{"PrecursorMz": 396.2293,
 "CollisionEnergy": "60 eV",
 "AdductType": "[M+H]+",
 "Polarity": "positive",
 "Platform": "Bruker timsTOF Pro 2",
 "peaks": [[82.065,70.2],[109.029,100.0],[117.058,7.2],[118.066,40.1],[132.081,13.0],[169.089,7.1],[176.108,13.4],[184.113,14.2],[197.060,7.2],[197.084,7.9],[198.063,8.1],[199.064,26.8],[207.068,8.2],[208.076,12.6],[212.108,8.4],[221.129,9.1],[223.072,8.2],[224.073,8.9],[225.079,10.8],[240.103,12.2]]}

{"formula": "C23H29N3O3", "groups": "amide, aniline nitrogen, benzene ring, pyrrolidine, furan", "smiles": "CC(=O)N1CCC(CN(C)C(=O)c2ccoc2CN2c3ccccc3CC2C)C1"}
